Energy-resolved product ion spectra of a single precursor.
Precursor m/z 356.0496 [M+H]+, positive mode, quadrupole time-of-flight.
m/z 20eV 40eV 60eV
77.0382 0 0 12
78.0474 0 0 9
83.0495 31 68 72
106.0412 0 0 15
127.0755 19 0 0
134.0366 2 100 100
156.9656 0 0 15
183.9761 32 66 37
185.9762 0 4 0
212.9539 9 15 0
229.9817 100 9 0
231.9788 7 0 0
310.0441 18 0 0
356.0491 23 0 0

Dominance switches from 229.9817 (C8H9BrNO2+) to 134.0366 (C8H6O2+) across the collision energy range.
1. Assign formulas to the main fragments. 310.0441 C14H17BrNO2+, 229.9817 C8H9BrNO2+, 212.9539 C8H6BrO2+, 183.9761 C7H7BrN+, 156.9656 C6H6Br+, 134.0366 C8H6O2+, 127.0755 C7H11O2+, 106.0412 C7H6O+
2. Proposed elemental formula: C15H18BrNO4
3. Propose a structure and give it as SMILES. CC1CC(C(=O)NC(C(=O)O)c2ccccc2Br)C(C)O1
